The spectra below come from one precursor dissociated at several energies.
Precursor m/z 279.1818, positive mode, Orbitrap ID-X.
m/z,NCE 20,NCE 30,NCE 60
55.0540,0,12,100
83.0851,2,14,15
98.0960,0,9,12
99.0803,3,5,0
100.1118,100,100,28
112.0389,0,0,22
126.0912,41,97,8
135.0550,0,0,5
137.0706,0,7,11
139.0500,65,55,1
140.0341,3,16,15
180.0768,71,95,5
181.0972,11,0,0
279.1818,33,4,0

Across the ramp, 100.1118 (C6H14N+) is the base peak at the low end and 55.0540 (C4H7+) at the high end.
ADDUCT: [M+H]+
FORMULA: C14H22N4O2
SMILES: Cc1nnc(C2CC(NC(=O)N3CCCCCC3)C2)o1
